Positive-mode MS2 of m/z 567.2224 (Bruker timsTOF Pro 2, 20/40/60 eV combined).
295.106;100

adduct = [2M+Na]+
neutral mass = 272.1161
formula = C15H16N2O3
